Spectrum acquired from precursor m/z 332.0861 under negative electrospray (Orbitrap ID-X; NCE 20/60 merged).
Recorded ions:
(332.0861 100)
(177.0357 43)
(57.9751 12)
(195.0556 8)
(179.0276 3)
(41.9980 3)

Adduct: [M-H]-
Formula: C19H15N3OS
Smiles: Cc1cc(C)c2sc(NC(=O)c3ccc4ccccc4c3)nc2n1
